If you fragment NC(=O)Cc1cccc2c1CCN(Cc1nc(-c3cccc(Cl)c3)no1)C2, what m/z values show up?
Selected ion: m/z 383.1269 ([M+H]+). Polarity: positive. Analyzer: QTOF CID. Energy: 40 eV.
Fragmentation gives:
> 30 %: 157.065 [C11H9O+] 203.119 [C12H15N2O+] | 5–30 %: 129.070 [C10H9+] 158.097 [C11H12N+]
CCS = 197.5
